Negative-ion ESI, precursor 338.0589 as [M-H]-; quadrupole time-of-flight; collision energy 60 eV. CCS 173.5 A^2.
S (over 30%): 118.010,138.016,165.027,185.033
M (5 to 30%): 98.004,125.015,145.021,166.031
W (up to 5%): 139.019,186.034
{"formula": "C15H12F3N3OS", "smiles": "Cc1sc2nc(Cc3ccc(C(F)(F)F)cn3)[nH]c(=O)c2c1C"}
